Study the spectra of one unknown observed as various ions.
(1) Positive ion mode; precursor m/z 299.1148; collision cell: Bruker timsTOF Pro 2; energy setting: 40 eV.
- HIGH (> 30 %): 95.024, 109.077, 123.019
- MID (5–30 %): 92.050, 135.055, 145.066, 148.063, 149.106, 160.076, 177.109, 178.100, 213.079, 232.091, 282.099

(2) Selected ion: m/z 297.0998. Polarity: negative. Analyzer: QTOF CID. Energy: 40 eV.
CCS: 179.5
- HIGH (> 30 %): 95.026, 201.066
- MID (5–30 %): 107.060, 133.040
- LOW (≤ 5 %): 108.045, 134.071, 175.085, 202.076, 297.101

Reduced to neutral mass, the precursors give 298.1075 from 299.1148 as [M+H]+, 298.1071 from 297.0998 as [M-H]-.
So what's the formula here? C15H14N4O3
Main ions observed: from the [M+H]+ precursor, 213.079 C11H9N4O+, 145.066 C10H9O+, 123.019 C5H3N2O2+, 109.077 C6H9N2+, 95.024 C4H3N2O+
Assigned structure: O=C(Nc1cccc(NC(=O)C2CC2)c1)c1ccc(=O)[nH]n1
